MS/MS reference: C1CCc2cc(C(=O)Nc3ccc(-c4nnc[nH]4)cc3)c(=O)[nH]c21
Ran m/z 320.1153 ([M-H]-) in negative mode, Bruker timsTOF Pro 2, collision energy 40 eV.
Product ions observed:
{117.0454 (24)(C7H5N2-) 131.0490 (89) 131.0612 (116)(C8H7N2-) 134.0607 (43)(C8H8NO-) 159.0676 (1000)(C8H7N4-) 160.0402 (29)(C9H6NO2-) 185.0468 (38)(C9H5N4O-) 302.1051 (25)(C17H12N5O-) 320.1153 (63)(C17H14N5O2-)}
Ion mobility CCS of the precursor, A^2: 181.0
